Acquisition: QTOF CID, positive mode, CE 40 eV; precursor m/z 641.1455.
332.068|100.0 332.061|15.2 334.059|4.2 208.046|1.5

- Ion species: [2M+Na]+
- What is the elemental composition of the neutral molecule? C13H15N3O4S
- Give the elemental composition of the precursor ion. C26H30N6NaO8S2+
